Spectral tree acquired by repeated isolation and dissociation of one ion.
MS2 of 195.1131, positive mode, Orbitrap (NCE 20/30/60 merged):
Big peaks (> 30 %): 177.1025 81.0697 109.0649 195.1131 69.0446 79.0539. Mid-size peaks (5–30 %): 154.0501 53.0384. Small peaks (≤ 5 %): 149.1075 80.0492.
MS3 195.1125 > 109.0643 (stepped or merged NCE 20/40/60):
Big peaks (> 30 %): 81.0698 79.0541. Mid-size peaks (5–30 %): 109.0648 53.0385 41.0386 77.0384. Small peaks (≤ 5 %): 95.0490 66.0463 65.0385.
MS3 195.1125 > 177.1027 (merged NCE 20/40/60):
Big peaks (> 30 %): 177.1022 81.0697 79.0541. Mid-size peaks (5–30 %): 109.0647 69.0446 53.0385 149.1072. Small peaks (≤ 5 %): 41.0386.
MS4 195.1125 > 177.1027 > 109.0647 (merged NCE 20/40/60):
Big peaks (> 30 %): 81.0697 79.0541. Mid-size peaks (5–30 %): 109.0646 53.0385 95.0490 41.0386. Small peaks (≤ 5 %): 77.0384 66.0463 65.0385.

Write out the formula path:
C10H15N2O2+ -(C3H6N2O)-> C7H9O+
C10H15N2O2+ -(H2O)-> C10H13N2O+ -(C3H4N2)-> C7H9O+
1. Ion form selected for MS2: [M+H]+
2. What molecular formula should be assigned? C10H14N2O2
3. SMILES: O=C(O)C1CCCCC1n1cccn1
